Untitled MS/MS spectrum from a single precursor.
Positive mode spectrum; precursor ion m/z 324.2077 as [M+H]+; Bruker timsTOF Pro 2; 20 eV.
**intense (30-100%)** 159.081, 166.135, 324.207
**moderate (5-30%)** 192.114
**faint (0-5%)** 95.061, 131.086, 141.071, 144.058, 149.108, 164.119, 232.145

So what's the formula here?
C20H25N3O
In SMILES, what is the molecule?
C1CN(C(=O)C2CC2c2ccccc2C)CC1Cc1cnn(C)c1
